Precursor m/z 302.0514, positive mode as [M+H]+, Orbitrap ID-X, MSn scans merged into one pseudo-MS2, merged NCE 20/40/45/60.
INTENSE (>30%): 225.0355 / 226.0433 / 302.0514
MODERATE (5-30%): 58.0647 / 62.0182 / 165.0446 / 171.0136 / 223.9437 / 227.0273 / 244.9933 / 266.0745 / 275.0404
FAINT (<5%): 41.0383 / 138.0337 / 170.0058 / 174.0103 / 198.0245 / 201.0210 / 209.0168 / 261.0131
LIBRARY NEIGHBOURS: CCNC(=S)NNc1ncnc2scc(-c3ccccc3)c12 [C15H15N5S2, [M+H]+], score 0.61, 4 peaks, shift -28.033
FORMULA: C15H12ClN3S
FRAGMENTS: 266.0745 C15H12N3S+, 261.0131 C12H8ClN3S+, 244.9933 C12H6ClN2S+, 226.0433 C12H8N3S+, 225.0355 C12H7N3S+, 209.0168 C12H5N2S+, 58.0647 C3H8N+
NEUTRAL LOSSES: ClH (hydrogen chloride) to 266.0745
GROUPS: benzene ring, thiophene, pyrimidine, aryl chloride
SMILES: Clc1ccccc1-c1csc2ncnc(NC3CC3)c12
